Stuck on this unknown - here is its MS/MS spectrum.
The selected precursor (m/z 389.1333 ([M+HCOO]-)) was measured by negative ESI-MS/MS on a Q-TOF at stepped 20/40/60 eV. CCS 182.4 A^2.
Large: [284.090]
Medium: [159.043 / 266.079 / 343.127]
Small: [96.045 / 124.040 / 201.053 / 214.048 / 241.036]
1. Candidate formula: C16H19F3N2O3
2. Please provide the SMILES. Cc1cc(C(F)(F)F)ccc1C(=O)N1CCCC(O)(CC(N)=O)C1
